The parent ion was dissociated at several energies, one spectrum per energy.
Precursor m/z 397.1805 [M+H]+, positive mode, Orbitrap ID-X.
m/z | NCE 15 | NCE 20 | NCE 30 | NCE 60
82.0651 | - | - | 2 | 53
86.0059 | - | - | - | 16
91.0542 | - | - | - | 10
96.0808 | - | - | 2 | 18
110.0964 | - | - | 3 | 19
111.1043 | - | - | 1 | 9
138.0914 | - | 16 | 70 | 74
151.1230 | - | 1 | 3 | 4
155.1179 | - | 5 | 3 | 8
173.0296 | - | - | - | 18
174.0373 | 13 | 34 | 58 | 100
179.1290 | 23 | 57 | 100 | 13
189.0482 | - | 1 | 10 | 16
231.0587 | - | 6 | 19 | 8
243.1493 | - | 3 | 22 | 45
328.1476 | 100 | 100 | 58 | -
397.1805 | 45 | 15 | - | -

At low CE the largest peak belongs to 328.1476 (C18H22N3OS+); by high CE, 174.0373 (C10H8NS+) is largest.
Question: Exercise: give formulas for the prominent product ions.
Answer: 328.1476 C18H22N3OS+; 243.1493 C15H19N2O+; 231.0587 C12H11N2OS+; 189.0482 C10H9N2S+; 179.1290 C9H15N4+; 174.0373 C10H8NS+; 173.0296 C10H7NS+; 138.0914 C8H12NO+
Question: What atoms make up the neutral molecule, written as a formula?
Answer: C20H24N6OS
Question: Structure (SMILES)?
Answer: O=C(CN1CCC(Cn2ccnn2)CC1)NC(c1ccccc1)c1nccs1
